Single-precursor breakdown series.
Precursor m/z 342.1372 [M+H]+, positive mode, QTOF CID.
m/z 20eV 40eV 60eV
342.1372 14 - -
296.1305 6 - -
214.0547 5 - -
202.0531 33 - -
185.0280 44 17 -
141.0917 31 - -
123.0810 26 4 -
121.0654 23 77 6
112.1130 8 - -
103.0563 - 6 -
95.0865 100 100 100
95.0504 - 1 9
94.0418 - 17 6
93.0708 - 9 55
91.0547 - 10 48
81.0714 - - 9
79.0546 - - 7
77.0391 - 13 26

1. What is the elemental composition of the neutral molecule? C16H23NO5S
2. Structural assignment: CCOc1cccc(S(=O)(=O)NCC2CCC(C(=O)O)CC2)c1
